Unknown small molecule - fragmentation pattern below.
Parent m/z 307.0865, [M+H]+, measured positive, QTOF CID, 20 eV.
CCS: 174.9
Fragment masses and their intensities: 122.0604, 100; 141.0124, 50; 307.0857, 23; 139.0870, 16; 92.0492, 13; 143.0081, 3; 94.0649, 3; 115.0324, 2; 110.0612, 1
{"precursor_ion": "C13H15N4O3S+", "fragments": "141.0124 C5H5N2OS+, 139.0870 C7H11N2O+, 122.0604 C7H8NO+, 92.0492 C6H6N+", "formula": "C13H14N4O3S", "smiles": "COc1ncccc1CNC(=O)C(=O)Nc1nc(C)cs1"}
